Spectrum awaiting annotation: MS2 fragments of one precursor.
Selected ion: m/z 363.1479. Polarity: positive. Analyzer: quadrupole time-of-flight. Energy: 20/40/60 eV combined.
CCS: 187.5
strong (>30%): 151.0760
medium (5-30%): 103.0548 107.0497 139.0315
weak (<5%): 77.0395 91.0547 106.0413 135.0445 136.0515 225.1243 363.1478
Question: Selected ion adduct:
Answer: [M+H]+
Question: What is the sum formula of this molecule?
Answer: C19H23ClN2O3
Question: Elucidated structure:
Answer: COc1ccc(CNC(=O)CNC(C)c2ccccc2Cl)cc1OC
